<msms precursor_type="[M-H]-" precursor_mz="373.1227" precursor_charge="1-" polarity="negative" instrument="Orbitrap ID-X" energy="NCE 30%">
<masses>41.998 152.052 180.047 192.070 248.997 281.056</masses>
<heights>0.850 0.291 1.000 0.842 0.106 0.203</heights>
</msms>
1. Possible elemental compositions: C17H16F2N6O2 (-0.8 ppm), C16H26ClF3O2S (+1.5 ppm), C22H21F3S (-4.4 ppm), C19H25ClF2OS (+4.6 ppm), C24H19FO3 (-4.9 ppm); 60 CHNOPSFCl formulas within 5 ppm
2. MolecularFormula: C17H16F2N6O2
3. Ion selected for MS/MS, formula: C17H15F2N6O2-
4. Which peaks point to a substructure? 41.998 = cyanate
5. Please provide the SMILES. Cc1nnnn1-c1cc(NC(=O)NCC(O)c2ccc(F)cc2)ccc1F
